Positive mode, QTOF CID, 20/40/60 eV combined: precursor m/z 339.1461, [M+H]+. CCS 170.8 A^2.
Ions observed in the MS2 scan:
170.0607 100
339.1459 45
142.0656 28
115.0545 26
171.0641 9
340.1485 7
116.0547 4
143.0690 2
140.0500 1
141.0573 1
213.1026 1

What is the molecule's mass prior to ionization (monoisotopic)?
338.1379
Parent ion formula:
C18H19N4O3+
Key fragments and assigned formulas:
170.0607 C11H8NO+, 142.0656 C10H8N+
The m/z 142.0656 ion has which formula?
C10H8N+
Which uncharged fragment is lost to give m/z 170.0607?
C7H11N3O2
Which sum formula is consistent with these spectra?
C18H18N4O3
Double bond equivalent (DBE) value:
12
Structural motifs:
amide; benzene ring; pyridine; morpholine
Putative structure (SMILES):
n1nc(C2CN(C(=O)c3cccc4ccc(C)nc34)CCO2)oc1C
